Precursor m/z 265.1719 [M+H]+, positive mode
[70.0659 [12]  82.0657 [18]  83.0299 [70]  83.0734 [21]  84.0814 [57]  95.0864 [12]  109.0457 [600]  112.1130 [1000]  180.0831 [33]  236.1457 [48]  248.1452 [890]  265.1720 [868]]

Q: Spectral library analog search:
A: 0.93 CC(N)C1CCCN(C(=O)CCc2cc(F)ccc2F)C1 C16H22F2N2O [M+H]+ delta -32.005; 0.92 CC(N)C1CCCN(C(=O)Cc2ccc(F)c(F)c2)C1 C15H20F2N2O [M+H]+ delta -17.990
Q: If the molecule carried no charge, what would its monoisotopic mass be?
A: 264.1638
Q: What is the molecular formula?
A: C15H21FN2O
Q: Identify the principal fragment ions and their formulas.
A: 248.1452 C15H19FNO+; 236.1457 C14H19FNO+; 112.1130 C7H14N+; 109.0457 C7H6F+; 84.0814 C5H10N+
Q: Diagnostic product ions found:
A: 109.0457 = fluorobenzyl; 84.0814 = tetrahydropyridinium (piperidine type)
Q: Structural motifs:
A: amide; primary amine; benzene ring; piperidine; aryl fluoride
Q: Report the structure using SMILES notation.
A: CC(N)C1CCCN(C(=O)Cc2cccc(F)c2)C1
Q: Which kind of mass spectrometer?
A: Bruker timsTOF Pro 2
Q: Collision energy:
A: stepped 20/40/60 eV
Q: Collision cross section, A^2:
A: 158.9
